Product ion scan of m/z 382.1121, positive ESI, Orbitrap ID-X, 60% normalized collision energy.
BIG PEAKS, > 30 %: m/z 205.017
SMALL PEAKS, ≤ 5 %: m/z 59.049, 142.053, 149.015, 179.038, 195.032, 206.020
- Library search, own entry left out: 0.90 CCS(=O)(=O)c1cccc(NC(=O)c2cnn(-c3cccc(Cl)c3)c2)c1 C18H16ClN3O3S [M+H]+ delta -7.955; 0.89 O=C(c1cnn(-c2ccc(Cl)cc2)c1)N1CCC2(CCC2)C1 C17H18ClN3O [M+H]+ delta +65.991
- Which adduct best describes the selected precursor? [M+H]+
- Neutral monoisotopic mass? 381.1051
- What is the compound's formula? C19H17BClN3O3
- Assigned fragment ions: 205.017 C10H6ClN2O+; 59.049 C3H7O+
- Tentative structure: CC1(C)OB(O)c2cc(NC(=O)c3ccc(-n4cccn4)cc3Cl)ccc21
